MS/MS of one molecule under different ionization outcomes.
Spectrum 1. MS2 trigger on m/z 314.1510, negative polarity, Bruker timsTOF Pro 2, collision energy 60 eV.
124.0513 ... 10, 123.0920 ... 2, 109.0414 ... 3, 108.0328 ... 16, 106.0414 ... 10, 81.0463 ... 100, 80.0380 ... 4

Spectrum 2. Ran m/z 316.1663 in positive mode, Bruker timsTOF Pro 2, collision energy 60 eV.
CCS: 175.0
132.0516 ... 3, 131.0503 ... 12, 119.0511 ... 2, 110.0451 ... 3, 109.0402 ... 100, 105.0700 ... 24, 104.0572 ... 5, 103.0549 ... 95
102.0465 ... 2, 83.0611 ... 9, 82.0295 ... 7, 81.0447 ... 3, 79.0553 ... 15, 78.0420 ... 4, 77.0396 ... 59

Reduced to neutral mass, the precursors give 315.1583 from 314.1510 as [M-H]-, 315.1590 from 316.1663 as [M+H]+.
FORMULA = C17H21N3O3
FRAGMENTS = from the [M-H]- precursor, 124.0513 C5H6N3O-, 108.0328 C5H4N2O-, 106.0414 C5H4N3-, 81.0463 C4H5N2-, 80.0380 C4H4N2-
SMILES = Cc1nn(C(C)C)cc1C(=O)NCCc1ccc(C(=O)O)cc1
NAME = 4-(2-{[3-methyl-1-(propan-2-yl)-1H-pyrazol-4-yl]formamido}ethyl)benzoic acid
